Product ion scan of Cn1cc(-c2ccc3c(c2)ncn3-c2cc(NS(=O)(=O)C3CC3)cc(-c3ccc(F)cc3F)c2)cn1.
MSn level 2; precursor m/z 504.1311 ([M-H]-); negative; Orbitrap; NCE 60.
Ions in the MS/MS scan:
Mass	intensity	ion
197.0824	58
380.1304	14	C23H15FN5-
385.1136	12
398.1212	15
399.1295	6
400.1363	100	C23H16F2N5-
